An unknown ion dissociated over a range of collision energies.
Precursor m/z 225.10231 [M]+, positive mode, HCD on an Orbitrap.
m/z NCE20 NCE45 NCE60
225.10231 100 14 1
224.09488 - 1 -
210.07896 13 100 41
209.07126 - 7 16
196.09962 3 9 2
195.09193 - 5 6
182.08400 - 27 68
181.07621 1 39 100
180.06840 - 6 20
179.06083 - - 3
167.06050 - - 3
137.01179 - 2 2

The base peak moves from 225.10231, C14H13N2O+, at the lowest energy to 181.07621, C12H9N2+, at the highest.
fragments	210.07896 C13H10N2O+; 209.07126 C13H9N2O+; 182.08400 C12H10N2+; 181.07621 C12H9N2+; 180.06840 C12H8N2+
formula	C14H13N2O+
class	Organoheterocyclic compounds > Diazanaphthalenes > Benzodiazines
smiles	COc1cccc2c1nc1ccccc1[n+]2C
name	1-methoxy-5-methylphenazin-5-ium
